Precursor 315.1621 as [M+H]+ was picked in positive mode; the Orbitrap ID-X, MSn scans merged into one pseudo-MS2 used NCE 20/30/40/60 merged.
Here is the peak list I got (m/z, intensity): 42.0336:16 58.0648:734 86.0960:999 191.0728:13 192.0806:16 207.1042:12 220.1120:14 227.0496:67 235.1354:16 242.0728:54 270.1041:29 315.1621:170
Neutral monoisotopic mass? 314.1550. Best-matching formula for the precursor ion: C19H24ClN2+. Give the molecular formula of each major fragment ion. 227.0496 C14H10ClN+; 86.0960 C5H12N+; 58.0648 C3H8N+. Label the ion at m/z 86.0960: C5H12N+. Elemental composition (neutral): C19H23ClN2. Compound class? Dibenzazepines. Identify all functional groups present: tertiary amine, aniline nitrogen, benzene ring, aryl chloride. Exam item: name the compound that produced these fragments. clomipramine. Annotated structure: CN(C)CCCN1c2ccccc2CCc2ccc(Cl)cc21.
